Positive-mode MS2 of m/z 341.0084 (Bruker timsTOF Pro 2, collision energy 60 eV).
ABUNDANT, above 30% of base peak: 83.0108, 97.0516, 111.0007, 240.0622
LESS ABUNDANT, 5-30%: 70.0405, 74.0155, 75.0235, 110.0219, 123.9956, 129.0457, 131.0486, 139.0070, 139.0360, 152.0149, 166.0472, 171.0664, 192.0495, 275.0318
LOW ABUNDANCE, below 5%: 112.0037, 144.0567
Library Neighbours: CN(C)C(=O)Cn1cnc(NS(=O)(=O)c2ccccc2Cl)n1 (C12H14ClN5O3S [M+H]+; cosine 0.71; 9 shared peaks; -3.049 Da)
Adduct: [M+H]+
Candidate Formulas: C10H8ClF3N4O2S (+0.8 ppm), C12H5F5O6 (+1.5 ppm), C16H3F3N4S (-5.7 ppm), C9H5F4N4O4P (+7.9 ppm); 130 CHNOPSFCl formulas within 10 ppm
Formula: C10H8ClF3N4O2S
Fragments: 83.0108 C2H2F3+, 70.0405 C2H4N3+
Name: 4-chloro-N-[1-(2,2,2-trifluoroethyl)-1H-1,2,4-triazol-3-yl]benzene-1-sulfonamide
Smiles: c1cc(Cl)ccc1S(=O)(=O)Nc1ncn(CC(F)(F)F)n1
